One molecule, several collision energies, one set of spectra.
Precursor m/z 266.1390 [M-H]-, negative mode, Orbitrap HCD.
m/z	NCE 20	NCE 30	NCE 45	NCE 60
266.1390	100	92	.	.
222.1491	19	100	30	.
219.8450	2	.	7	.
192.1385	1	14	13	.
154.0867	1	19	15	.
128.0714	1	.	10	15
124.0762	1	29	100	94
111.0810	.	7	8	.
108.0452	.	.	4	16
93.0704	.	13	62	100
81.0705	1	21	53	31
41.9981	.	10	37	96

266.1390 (C14H20NO4-) rules the low-energy spectrum, and 93.0704 (C7H9-) rules the high-energy one.
Fragments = 222.1491 C13H20NO2-, 192.1385 C12H18NO-, 154.0867 C8H12NO2-, 128.0714 C6H10NO2-, 124.0762 C7H10NO-, 108.0452 C6H6NO-, 93.0704 C7H9-, 81.0705 C6H9-
Formula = C14H21NO4
Smiles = O=C(O)C1CCCN(C(=O)C2CC23CCOCC3)C1
